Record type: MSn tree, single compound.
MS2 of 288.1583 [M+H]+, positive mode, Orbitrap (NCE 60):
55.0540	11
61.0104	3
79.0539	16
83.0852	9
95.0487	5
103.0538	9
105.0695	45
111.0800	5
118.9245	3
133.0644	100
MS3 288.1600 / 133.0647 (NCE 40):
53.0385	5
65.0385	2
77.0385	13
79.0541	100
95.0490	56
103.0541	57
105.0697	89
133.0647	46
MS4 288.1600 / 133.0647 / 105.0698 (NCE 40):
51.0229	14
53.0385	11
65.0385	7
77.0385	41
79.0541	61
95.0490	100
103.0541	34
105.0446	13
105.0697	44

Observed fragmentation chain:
C17H22NO3+, minus C8H13NO2 gives C9H9O+, minus CO gives C8H9+
FORMULA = C17H21NO3
SMILES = O=C(NCc1cccc2c1OCC2)C12CCCC1OCC2
